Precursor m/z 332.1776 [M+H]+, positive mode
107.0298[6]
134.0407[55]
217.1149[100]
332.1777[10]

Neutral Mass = 331.1696
Formula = C18H22FN3O2
Smiles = C(#N)c1ccc(CN2CCCCC2C(=O)N2CCOCC2)cc1F
Instrument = Bruker timsTOF Pro 2
Collision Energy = stepped 20/40/60 eV
Ccs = 183.5
